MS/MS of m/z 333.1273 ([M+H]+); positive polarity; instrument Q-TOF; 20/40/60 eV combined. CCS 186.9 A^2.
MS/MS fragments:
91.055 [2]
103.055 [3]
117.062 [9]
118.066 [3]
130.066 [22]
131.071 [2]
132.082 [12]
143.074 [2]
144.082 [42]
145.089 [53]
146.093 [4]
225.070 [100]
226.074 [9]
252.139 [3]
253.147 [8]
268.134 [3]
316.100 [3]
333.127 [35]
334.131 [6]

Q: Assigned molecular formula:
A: C17H20N2O3S
Q: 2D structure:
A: Cc1cccc(OCCN2CCc3cc(S(N)(=O)=O)ccc32)c1
